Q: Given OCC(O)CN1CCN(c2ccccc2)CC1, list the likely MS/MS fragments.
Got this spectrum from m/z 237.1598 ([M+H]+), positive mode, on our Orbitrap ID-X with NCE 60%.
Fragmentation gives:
Mass	42.034	44.049	56.049	57.033	58.065	70.065	74.060	84.081	91.054	95.049	100.076	103.054	104.049	106.065	118.065	118.086	120.081	132.081	159.092	160.100
I(rel)	13	8	45	6	6	69	5	41	7	12	11	10	49	7	26	15	100	39	7	44
ann	C2H4N+	C2H6N+	C3H6N+	C3H5O+	C3H8N+	C4H8N+	C3H8NO+	C5H10N+	C7H7+	C6H7O+	C5H10NO+	C8H7+	C7H6N+	C7H8N+	C8H8N+	C5H12NO2+	C8H10N+	C9H10N+	C10H11N2+	C10H12N2+
